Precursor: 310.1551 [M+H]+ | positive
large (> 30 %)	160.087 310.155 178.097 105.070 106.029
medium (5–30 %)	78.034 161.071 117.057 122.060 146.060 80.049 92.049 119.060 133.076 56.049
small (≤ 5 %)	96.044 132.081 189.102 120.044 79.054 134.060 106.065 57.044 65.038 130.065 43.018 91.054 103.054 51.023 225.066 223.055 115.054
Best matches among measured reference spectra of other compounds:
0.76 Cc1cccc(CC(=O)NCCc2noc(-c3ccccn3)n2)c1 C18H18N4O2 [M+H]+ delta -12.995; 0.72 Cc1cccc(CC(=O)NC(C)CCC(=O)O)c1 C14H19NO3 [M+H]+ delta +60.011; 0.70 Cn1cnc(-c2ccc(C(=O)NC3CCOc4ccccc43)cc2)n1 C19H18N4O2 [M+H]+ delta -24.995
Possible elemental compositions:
C18H19N3O2 (+0.3 ppm), C11H19N9S (-1.9 ppm), C15H23ClF3N (+2.3 ppm), C13H22F3N3S (-2.7 ppm); 13 CHNOPSFCl formulas within 5 ppm
MolecularFormula:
C18H19N3O2
Peak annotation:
178.097 C9H12N3O+, 160.087 C9H10N3+, 106.029 C6H4NO+, 105.070 C8H9+, 78.034 C5H4N+
What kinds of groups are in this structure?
amide, alcohol, benzene ring, pyridine
Compound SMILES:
CC1=NN(C(=O)Cc2ccc(C)cc2)C(O)(c2cccnc2)C1
Instrument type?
Orbitrap ID-X
Energy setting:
NCE 20/30/60 merged
